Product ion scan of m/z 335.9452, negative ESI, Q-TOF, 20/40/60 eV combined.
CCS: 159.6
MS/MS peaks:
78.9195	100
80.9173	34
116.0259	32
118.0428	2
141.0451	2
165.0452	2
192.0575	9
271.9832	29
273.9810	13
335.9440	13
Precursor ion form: [M-H]-
Monoisotopic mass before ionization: 336.9521
Formula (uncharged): C12H8BrN3O2S
Main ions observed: 116.0259 C6H2N3-, 78.9195 Br-
Which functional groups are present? nitrile; sulfonamide; benzene ring; pyridine; aryl bromide
Report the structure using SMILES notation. n1cccc(C#N)c1NS(=O)(=O)c1ccccc1Br
Annotated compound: 2-bromo-N-(3-cyanopyridin-2-yl)benzene-1-sulfonamide
